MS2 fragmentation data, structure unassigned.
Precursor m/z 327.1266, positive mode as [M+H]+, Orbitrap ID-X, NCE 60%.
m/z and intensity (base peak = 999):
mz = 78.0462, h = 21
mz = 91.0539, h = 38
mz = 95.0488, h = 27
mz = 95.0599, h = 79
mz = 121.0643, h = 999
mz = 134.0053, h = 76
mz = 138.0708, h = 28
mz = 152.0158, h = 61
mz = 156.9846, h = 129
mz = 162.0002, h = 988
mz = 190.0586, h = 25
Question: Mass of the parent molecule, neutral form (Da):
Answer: 326.1201
Question: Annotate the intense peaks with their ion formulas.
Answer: 162.0002 C8H4NOS+, 156.9846 C8HN2S+, 134.0053 C7H4NS+, 95.0599 C5H7N2+
Question: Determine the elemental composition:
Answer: C17H18N4OS
Question: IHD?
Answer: 11
Question: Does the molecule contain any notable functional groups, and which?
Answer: amide; benzene ring; piperidine; pyrazole; thiazole
Question: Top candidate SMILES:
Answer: Cn1cc(C2CCCN(C(=O)c3ccc4ncsc4c3)C2)cn1
